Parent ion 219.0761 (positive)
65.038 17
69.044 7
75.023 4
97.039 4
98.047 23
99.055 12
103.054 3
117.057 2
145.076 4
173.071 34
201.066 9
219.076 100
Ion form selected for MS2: [M+H]+
Formula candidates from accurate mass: C9H12F2N2S (-0.5 ppm), C11H10N2O3 (-1.5 ppm), C6H11ClN6O (+2.5 ppm), C6H10F4N2O2 (+4.5 ppm); 6 CHNOPSFCl formulas within 5 ppm
Formula: C11H10N2O3
What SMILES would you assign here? Cn1ccnc1Oc1cccc(C(=O)O)c1
Instrument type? Orbitrap ID-X
Which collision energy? NCE 20/45/60 merged
